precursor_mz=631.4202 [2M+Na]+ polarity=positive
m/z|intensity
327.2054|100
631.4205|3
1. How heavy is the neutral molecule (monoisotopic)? 304.2151
2. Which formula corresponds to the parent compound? C18H28N2O2
3. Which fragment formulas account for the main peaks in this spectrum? 327.2054 C18H28N2NaO2+
4. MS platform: Bruker timsTOF Pro 2
5. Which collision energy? 20/40/60 eV combined
6. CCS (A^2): 245.4
